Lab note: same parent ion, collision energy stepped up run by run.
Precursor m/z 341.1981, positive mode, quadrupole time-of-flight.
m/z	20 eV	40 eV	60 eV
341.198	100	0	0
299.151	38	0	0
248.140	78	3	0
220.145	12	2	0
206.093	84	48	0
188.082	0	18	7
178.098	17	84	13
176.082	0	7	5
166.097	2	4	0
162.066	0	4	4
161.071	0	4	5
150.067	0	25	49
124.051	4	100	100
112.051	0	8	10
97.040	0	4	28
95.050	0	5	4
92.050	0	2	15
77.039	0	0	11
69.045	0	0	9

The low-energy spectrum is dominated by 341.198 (C19H25N4O2+), the high-energy spectrum by 124.051 (C5H6N3O+).
adduct: [M+H]+
fragments: 299.151 C16H19N4O2+; 248.140 C13H18N3O2+; 220.145 C12H18N3O+; 206.093 C10H12N3O2+; 188.082 C10H10N3O+; 178.098 C9H12N3O+; 150.067 C7H8N3O+; 124.051 C5H6N3O+
formula: C19H24N4O2
smiles: CC(C)Oc1nccnc1N1CCC(C(=O)Nc2ccccc2)CC1
